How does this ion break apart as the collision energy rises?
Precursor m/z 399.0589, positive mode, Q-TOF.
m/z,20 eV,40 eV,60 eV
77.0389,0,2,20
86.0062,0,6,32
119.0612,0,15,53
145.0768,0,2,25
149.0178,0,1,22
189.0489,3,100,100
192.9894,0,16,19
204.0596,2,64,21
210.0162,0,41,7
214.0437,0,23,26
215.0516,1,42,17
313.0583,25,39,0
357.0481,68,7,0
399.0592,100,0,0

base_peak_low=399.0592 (C18H15N4O3S2+); base_peak_high=189.0489 (C10H9N2S+)
Selected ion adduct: [M+H]+. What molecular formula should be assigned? C18H14N4O3S2. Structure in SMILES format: CC(=O)N(c1ccccc1)c1nc(Cn2nc(-c3cccs3)oc2=O)cs1.
